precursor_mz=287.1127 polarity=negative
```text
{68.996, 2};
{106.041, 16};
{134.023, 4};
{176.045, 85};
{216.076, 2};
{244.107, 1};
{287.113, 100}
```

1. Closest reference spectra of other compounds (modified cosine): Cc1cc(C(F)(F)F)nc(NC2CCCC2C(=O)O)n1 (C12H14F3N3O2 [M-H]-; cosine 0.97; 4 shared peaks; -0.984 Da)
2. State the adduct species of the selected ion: [M-H]-
3. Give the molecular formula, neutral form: C12H15F3N4O
4. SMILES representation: Cc1cc(C(F)(F)F)nc(NC2CCC(=O)NC2C)n1
5. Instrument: Bruker timsTOF Pro 2
6. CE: 20/40/60 eV combined
7. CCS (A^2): 162.8
